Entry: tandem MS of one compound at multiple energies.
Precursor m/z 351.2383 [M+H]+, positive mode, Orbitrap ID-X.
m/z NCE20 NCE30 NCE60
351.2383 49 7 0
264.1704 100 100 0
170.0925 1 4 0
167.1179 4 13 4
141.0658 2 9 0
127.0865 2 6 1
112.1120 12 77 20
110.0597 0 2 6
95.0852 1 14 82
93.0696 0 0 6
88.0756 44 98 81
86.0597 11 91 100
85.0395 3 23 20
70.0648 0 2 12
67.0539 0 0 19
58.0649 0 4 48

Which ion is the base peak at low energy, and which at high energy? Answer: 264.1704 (C14H22N3O2+) and 86.0597 (C4H8NO+), respectively.
Question: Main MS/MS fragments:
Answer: 264.1704 C14H22N3O2+; 167.1179 C9H15N2O+; 112.1120 C7H14N+; 95.0852 C7H11+; 88.0756 C4H10NO+; 86.0597 C4H8NO+; 70.0648 C4H8N+; 67.0539 C5H7+
Question: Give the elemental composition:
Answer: C18H30N4O3
Question: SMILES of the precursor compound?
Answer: c1(NC(=O)NCC2(N3CCOCC3)CCCCC2)c(C)noc1CC
